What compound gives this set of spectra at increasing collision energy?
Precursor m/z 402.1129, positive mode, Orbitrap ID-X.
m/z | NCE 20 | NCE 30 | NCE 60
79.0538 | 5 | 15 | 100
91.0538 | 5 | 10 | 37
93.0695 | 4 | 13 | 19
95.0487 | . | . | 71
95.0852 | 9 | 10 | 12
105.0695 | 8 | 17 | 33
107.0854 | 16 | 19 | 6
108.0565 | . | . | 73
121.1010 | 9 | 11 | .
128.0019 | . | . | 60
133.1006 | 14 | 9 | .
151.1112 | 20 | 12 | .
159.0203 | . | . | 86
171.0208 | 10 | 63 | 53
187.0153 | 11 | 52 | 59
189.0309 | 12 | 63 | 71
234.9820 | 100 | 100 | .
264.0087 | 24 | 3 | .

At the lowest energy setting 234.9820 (C8H8ClO4S+) is the base peak; at the highest, 79.0538 (C6H7+) is.
Question: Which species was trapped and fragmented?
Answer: [M+H]+
Question: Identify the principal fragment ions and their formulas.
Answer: 264.0087 C9H11ClNO4S+; 234.9820 C8H8ClO4S+; 171.0208 C8H8ClO2+; 159.0203 C7H8ClO2+; 151.1112 C10H15O+; 133.1006 C10H13+; 121.1010 C9H13+; 107.0854 C8H11+
Question: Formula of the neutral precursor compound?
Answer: C18H24ClNO5S
Question: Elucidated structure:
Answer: COc1cc(Cl)c(S(=O)(=O)N2CC3(CCOCC3)C2C2CC2)cc1OC
